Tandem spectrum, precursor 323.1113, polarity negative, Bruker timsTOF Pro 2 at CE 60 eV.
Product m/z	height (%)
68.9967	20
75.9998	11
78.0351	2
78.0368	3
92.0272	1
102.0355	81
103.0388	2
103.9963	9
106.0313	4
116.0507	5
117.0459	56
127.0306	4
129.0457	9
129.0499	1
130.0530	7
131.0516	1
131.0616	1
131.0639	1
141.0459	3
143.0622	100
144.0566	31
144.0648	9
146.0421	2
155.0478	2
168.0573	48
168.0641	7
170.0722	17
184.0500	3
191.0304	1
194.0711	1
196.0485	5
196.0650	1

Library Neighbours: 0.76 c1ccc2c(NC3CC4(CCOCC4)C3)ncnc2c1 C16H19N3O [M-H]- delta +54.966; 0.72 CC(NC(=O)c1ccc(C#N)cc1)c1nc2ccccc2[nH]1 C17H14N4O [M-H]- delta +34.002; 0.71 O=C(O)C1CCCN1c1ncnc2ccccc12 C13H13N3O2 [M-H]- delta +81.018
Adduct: [M-H]-
Candidate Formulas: C11H22FN4O2PS (+0.2 ppm), C15H15F3N4O (-3.8 ppm), C14H20ClF3N2O (-9.4 ppm); 58 CHNOPSFCl formulas within 10 ppm
Formula: C15H15F3N4O
Rdbe: 9
Smiles: O=C(NCC(F)(F)F)C1CCCN1c1cnc2ccccc2n1
